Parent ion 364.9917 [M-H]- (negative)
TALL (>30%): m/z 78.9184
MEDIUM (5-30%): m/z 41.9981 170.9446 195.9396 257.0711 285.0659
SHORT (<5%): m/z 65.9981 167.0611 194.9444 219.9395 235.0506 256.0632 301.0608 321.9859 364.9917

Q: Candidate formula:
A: C18H11BrN2O2
Q: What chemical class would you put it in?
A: Phenylpyridines
Q: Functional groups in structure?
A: phenol; nitrile; benzene ring; pyridine; aryl bromide
Q: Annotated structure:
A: N#Cc1c(-c2ccccc2)cc(-c2cc(Br)ccc2O)[nH]c1=O
Q: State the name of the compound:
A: TCS PIM-1 1
Q: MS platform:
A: Orbitrap ID-X
Q: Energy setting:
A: 60% (normalized)
